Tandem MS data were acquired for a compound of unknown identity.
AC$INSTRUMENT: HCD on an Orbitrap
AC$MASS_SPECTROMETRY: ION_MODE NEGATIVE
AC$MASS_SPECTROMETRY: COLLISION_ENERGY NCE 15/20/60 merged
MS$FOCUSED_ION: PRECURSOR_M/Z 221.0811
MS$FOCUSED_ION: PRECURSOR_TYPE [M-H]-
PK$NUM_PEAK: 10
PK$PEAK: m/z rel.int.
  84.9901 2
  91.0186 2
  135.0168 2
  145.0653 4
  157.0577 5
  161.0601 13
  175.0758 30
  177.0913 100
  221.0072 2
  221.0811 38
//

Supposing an [M-H]- ion, M works out to 221.0811 + 1.0073 = 222.0884 Da.
Against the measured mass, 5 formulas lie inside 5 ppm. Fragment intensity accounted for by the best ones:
C7H15ClN4O2 +0.1 ppm, 0%
C6H15N4O3P +0.9 ppm, 11%
C13H15FS +2.4 ppm, 0%
C10H16F2OS -2.8 ppm, 0%
C12H14O4 -3.7 ppm, 94%
C12H14O4 is favoured by the fragmentation data (-3.7 ppm; RDBE 6).
How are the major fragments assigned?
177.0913 C11H13O2-, loss of carbon dioxide (CO2)
175.0758 C11H11O2-, loss of formic acid (or H2O + CO) (CH2O2)
161.0601 C10H9O2-, loss of C2H4O2
145.0653 C10H9O-, loss of C2H4O3
Which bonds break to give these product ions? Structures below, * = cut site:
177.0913 *C1(c2ccc(O)cc2)CCOCC1
175.0758 *C1(c2ccc(O)cc2)CCOCC1
Answer: C12H14O4, O=C(O)C1(c2ccc(O)cc2)CCOCC1
